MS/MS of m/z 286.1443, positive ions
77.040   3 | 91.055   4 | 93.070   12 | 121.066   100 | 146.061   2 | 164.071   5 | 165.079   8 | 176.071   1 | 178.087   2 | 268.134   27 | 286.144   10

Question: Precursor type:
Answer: [M+H]+
Question: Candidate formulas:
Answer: C17H19NO3 (+1.9 ppm), C12H20ClN5O (+4.9 ppm), C8H24N5O2PS (-6.3 ppm), C9H24ClN5OS (-7.0 ppm), C12H25F2NS2 (-9.2 ppm); 24 CHNOPSFCl formulas within 10 ppm
Question: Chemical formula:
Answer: C17H19NO3
Question: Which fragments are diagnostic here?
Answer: 91.055 = benzyl/tropylium, 77.040 = phenyl
Question: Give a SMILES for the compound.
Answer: OCc1ccc(CN2CC(CO)Oc3ccccc32)cc1
Question: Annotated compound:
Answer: (4-{[4-(hydroxymethyl)phenyl]methyl}-3,4-dihydro-2H-1,4-benzoxazin-2-yl)methanol
Question: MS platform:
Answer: Bruker timsTOF Pro 2
Question: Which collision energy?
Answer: 20 eV
Question: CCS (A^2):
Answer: 166.8
